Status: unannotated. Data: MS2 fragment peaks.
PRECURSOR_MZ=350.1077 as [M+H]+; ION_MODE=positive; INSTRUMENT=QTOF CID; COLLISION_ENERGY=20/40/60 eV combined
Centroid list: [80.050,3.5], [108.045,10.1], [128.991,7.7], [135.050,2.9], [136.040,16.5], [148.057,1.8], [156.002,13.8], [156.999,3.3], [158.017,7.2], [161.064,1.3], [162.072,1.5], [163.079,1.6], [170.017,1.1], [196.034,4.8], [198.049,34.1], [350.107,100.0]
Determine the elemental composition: C17H17ClFN3O2. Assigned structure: O=C(NC1CCN(c2ccc(F)c(Cl)c2)C1)c1ncoc1C1CC1. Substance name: N-[1-(3-chloro-4-fluorophenyl)pyrrolidin-3-yl]-5-cyclopropyl-1,3-oxazole-4-carboxamide.
